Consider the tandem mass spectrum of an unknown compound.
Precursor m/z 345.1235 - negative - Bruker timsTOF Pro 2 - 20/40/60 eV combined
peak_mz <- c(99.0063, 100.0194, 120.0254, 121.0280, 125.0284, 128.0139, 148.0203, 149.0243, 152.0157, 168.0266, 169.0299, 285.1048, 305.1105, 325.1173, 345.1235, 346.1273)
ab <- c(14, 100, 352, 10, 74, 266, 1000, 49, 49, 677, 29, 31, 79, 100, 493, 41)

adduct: [M-H]-
formula: C16H18F4N2O2
groups: amide; secondary amine; benzene ring; piperidine; trifluoromethyl; aryl fluoride
smiles: O=C(Nc1ccc(F)cc1OCC(F)(F)F)C1CC12CCNCC2
name: N-[4-fluoro-2-(2,2,2-trifluoroethoxy)phenyl]-6-azaspiro[2.5]octane-1-carboxamide
